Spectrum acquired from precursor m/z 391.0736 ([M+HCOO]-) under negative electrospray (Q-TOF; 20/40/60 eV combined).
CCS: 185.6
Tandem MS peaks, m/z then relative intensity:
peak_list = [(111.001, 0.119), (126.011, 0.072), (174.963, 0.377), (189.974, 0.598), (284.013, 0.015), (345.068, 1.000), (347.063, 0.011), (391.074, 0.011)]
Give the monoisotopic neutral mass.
346.0754
Can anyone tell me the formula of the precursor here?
C15H20ClN2O6S-
For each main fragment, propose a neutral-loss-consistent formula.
345.068 C14H18ClN2O4S-, 189.974 C6H5ClNO2S-, 174.963 C6H4ClO2S-, 111.001 C6H4Cl-
Propose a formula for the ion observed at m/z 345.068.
C14H18ClN2O4S-
Identify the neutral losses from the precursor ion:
CH2O2 (formic acid from the adduct) to 345.068
Formula:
C14H19ClN2O4S
RDB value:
6
Which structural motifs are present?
amide; alcohol; sulfonamide; benzene ring; piperidine; aryl chloride
Annotation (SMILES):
O=C(NCCO)C1CCN(S(=O)(=O)c2ccc(Cl)cc2)CC1
